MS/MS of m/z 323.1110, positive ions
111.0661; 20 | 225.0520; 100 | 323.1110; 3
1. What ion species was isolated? [M+H]+
2. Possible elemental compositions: C13H18N6S2 (+0.9 ppm), C15H13F3N4O (-1.3 ppm), C8H10F4N10 (+3.5 ppm); 33 CHNOPSFCl formulas within 5 ppm
3. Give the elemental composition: C15H13F3N4O
4. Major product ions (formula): 225.0520 C12H8F3O+; 111.0661 C4H7N4+
5. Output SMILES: Cc1nc(NCc2ccc(-c3cccc(C(F)(F)F)c3)o2)n[nH]1
6. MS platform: Orbitrap ID-X
7. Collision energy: NCE 20
